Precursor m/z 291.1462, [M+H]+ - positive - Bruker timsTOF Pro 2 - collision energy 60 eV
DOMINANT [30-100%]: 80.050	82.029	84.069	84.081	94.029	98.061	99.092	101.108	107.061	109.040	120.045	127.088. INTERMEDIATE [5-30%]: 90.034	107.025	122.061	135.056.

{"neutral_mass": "290.1379", "precursor_ion": "C14H19N4O3+", "fragments": "109.040 C5H5N2O+, 101.108 C5H13N2+, 84.081 C5H10N+", "formula": "C14H18N4O3", "rdbe": "8", "groups": "amide; secondary amine; piperazine; furan", "smiles": "CC1CNCCN1C(=O)CCc1nc(-c2ccoc2)no1"}
